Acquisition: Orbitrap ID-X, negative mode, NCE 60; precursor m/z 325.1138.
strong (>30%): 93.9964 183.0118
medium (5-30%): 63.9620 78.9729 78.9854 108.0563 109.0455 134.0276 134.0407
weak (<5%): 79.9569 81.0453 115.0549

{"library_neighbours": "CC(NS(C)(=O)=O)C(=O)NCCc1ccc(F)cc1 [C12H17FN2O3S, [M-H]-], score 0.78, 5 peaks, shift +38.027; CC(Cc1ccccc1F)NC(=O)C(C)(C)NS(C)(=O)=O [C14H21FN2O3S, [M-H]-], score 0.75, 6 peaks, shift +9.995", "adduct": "[M-H]-", "formula": "C14H19FN4O2S", "fragments": "109.0455 C7H6F-, 93.9964 CH4NO2S-, 78.9729 HNO2S-", "smiles": "Cc1cc(F)ccc1Cn1cc(C(C)(C)NS(C)(=O)=O)nn1"}
